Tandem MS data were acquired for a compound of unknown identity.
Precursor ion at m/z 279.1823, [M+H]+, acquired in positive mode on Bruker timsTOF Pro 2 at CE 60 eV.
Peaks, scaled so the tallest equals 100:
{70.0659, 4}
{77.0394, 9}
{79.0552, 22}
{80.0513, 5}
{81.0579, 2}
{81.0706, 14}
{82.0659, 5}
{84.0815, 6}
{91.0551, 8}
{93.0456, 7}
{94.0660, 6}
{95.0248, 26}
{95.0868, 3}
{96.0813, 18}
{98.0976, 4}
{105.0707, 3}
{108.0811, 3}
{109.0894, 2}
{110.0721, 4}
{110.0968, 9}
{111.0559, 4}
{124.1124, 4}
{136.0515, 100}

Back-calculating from [M+H]+, 279.1823 - 1.0073 yields a neutral mass of 278.1750 Da.
Filtering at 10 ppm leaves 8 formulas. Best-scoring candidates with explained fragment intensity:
C14H22N4O2 +2.7 ppm, 98%
C12H27N2O3P -3.3 ppm, 30%
C9H23ClN8 +5.8 ppm, 74%
Assigned: C14H22N4O2; ppm error +2.7; rings + double bonds 6.
Can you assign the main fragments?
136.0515 C6H6N3O+, loss of C8H17NO
110.0968 C7H12N+, loss of C7H11N3O2
96.0813 C6H10N+, loss of C8H13N3O2
94.0660 C6H8N+, loss of C8H15N3O2
93.0456 C5H5N2+, loss of C9H18N2O2
91.0551 C7H7+, loss of C7H16N4O2
81.0706 C6H9+, loss of C8H14N4O2
79.0552 C6H7+, loss of C8H16N4O2
77.0394 C6H5+, loss of C8H18N4O2
Fragment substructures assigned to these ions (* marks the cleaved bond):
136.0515 *C(=O)Nc1ccnc(C)n1
110.0968 *CC1CCCN(*)CC1
96.0813 *C1CCCN(*)CC1
94.0660 *C1CCCN(*)CC1
In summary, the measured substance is Cc1nccc(NC(=O)N2CCCC(CCO)CC2)n1, of composition C14H22N4O2.
